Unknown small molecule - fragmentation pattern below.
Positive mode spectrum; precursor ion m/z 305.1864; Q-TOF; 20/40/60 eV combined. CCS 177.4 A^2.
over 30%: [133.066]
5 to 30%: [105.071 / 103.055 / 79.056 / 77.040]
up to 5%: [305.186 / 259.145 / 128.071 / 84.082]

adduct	[M+H]+
formula	C17H24N2O3
smiles	CCOC(=O)N1CCC(NC(=O)c2ccc(CC)cc2)CC1
